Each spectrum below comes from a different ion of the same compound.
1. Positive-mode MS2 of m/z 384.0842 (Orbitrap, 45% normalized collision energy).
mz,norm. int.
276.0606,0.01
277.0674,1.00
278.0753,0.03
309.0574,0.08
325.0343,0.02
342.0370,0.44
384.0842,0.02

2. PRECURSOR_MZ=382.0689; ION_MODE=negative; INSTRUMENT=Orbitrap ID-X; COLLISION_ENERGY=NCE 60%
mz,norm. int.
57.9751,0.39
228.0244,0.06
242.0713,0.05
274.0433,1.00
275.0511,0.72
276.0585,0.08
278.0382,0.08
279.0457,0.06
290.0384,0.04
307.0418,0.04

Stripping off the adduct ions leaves 383.0769 from 384.0842 as [M+H]+; 383.0762 from 382.0689 as [M-H]-.
Q: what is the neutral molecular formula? C19H17N3O2S2
Main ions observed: from the [M-H]- precursor, 274.0433 C16H8N3S-
Please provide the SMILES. CC(C)S(=O)(=O)c1ccc2nccc(Nc3ccc4scnc4c3)c2c1
